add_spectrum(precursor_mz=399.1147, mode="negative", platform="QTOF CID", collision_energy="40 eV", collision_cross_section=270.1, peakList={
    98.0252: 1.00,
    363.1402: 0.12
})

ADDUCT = [M+Cl]-
FORMULA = C18H24N2O4S
SMILES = O=C1CCC(=O)N1CCNS(=O)(=O)c1ccc(C2CCCCC2)cc1
